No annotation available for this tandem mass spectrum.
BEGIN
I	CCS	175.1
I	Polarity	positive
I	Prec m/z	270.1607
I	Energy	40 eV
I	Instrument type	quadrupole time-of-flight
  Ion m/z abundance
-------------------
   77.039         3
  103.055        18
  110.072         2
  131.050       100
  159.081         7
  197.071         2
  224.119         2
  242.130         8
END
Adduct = [M+H]+
Formula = C16H19N3O
Name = 4-cyclobutyl-N-(1-ethyl-1H-pyrazol-4-yl)benzamide
Smiles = CCn1cc(NC(=O)c2ccc(C3CCC3)cc2)cn1
